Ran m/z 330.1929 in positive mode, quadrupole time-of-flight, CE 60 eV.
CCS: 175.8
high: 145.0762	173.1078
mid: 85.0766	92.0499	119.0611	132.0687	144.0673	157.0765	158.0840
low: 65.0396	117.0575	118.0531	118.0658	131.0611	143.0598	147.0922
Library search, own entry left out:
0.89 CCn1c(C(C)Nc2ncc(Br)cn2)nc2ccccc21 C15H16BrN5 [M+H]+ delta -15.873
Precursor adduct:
[M+H]+
Formulas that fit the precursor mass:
C17H23N5O2 (+1.4 ppm), C13H28FNO7 (+2.0 ppm), C9H28ClN9S (-6.3 ppm); 26 CHNOPSFCl formulas within 10 ppm
Molecular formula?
C17H23N5O2
What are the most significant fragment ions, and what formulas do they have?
173.1078 C11H13N2+, 158.0840 C10H10N2+, 145.0762 C9H9N2+, 119.0611 C7H7N2+, 85.0766 C4H9N2+
Structural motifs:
amide; lactam; secondary amine; benzene ring; piperazine; imidazole
Propose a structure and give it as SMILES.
CCn1c(C(C)NC(=O)CN2CCNCC2=O)nc2ccccc21
